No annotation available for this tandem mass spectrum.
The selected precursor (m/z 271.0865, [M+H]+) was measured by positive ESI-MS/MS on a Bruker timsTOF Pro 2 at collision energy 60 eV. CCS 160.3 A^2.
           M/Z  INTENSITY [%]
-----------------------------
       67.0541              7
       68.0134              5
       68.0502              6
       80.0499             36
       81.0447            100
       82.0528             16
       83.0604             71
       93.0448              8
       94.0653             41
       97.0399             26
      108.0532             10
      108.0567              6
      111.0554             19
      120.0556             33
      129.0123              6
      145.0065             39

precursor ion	C10H15N4O3S+
formula	C10H14N4O3S
smiles	CC(C)c1cc(NS(=O)(=O)c2cnn(C)c2)no1
name	1-methyl-N-[5-(propan-2-yl)-1,2-oxazol-3-yl]-1H-pyrazole-4-sulfonamide
